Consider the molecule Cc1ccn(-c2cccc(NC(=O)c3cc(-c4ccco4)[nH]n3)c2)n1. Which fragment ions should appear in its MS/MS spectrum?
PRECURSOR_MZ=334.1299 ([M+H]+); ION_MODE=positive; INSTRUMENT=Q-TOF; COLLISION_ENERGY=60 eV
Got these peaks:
strong (>30%): 106.029 161.035 [C8H5N2O2+] 105.034 [C7H5O+] 77.039 [C6H5+]
medium (5-30%): 78.034 133.041 [C7H5N2O+] 134.072 [C7H8N3+] 105.045 [C6H5N2+]
Collision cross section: 186.2
